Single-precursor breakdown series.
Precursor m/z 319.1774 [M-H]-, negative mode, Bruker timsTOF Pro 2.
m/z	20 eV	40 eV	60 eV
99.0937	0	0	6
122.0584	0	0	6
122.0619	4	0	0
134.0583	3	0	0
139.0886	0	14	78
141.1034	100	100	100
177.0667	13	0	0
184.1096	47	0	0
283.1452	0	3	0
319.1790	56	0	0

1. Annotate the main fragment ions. 184.1096 C8H14N3O2-, 177.0667 C9H9N2O2-, 141.1034 C7H13N2O-, 139.0886 C7H11N2O-
2. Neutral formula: C16H24N4O3
3. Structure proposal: CC(=O)NC1CCCN(C(=O)NCc2c(C)cc(C)[nH]c2=O)C1
